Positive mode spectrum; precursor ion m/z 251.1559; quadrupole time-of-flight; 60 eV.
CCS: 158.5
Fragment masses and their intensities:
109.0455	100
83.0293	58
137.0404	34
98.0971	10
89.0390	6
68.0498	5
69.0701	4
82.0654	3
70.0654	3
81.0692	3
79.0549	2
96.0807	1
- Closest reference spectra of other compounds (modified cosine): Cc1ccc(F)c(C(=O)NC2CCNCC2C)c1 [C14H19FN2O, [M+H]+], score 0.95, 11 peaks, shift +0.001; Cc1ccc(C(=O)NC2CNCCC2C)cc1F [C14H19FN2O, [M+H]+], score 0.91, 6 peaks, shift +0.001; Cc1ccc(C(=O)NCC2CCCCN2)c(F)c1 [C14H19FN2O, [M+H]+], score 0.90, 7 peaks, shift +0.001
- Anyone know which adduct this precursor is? [M+H]+
- Neutral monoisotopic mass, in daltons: 250.1481
- Possible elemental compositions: C14H19FN2O (+1.9 ppm), C11H20F2N2O2 (-2.6 ppm), C13H24ClFO (-5.4 ppm), C14H22N2S (-7.0 ppm), C7H16F2N8 (+8.1 ppm); 9 CHNOPSFCl formulas within 10 ppm
- Neutral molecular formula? C14H19FN2O
- Which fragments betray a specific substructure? 109.0455 = fluorobenzyl
- Report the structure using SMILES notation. Cc1ccc(F)c(C(=O)NC2CNCCC2C)c1
- What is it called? 2-fluoro-5-methyl-N-(4-methylpiperidin-3-yl)benzamide
